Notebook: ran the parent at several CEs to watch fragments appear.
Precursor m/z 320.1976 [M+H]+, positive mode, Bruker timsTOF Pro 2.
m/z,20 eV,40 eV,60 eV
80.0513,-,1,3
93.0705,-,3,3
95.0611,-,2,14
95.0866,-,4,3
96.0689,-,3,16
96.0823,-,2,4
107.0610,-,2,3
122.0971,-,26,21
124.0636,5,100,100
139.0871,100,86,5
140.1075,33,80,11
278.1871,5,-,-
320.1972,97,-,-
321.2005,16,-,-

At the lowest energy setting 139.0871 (C7H11N2O+) is the base peak; at the highest, 124.0636 (C6H8N2O+) is.
{"fragments": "140.1075 C8H14NO+; 139.0871 C7H11N2O+; 124.0636 C6H8N2O+; 122.0971 C8H12N+; 96.0689 C5H8N2+; 95.0611 C5H7N2+", "formula": "C17H25N3O3", "name": "3-(1-acetylpiperidin-4-yl)-N-(2-methoxy-5-methylpyridin-3-yl)propanamide", "smiles": "COc1ncc(C)cc1NC(=O)CCC1CCN(C(C)=O)CC1"}
